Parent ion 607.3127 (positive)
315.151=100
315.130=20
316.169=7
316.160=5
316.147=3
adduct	[2M+Na]+
neutral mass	292.1609
formula	C16H24N2OS
instrument	Bruker timsTOF Pro 2
collision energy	40 eV
ccs	265.9
